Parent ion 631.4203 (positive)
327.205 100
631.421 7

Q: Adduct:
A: [2M+Na]+
Q: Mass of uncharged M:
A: 304.2151
Q: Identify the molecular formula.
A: C18H28N2O2
Q: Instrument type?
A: Bruker timsTOF Pro 2
Q: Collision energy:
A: 20 eV
Q: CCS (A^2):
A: 245.4
